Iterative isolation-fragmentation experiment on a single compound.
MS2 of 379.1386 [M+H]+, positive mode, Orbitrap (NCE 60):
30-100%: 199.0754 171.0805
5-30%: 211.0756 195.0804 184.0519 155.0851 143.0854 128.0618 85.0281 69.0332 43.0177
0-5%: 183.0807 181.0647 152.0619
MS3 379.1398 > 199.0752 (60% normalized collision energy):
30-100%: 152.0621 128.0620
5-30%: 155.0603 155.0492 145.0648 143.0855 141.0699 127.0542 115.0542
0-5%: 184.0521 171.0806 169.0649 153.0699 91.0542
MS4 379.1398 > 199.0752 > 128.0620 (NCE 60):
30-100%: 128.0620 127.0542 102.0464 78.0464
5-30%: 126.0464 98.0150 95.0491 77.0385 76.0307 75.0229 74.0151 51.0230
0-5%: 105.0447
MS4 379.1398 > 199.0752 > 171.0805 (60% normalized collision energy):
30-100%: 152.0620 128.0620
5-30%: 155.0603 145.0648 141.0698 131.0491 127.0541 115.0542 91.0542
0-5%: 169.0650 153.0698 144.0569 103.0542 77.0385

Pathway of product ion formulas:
C19H23O8+ -(C6H12O6)-> C13H11O2+ -(C3H3O2)-> C10H8+
C19H23O8+ -(C6H12O6)-> C13H11O2+ -(CO)-> C12H11O+
{"formula": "C19H22O8", "class": "Organooxygen compounds / Carbohydrates and carbohydrate conjugates", "smiles": "CC(=O)c1c(C)cc2cccc(O)c2c1OC1OC(CO)C(O)C(O)C1O"}
